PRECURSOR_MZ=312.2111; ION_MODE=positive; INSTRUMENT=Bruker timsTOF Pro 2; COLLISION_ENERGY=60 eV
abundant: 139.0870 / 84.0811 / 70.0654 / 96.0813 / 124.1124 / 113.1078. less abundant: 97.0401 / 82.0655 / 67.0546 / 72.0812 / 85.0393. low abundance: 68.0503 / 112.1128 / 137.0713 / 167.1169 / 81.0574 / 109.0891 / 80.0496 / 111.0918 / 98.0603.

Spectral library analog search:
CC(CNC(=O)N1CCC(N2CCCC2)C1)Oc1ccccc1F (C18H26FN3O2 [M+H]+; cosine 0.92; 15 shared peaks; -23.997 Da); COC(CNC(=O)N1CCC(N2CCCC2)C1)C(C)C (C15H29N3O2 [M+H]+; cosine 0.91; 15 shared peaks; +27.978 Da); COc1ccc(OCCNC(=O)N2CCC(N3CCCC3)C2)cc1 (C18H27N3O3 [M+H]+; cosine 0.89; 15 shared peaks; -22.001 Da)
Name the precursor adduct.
[M+H]+
Candidate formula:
C16H29N3OS
Proposed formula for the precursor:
C16H30N3OS+
Which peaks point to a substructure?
70.0654 = pyrrolinium (proline/pyrrolidine immonium)
Identify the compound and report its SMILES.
CCSC1CCC(NC(=O)N2CCC(N3CCCC3)C2)C1
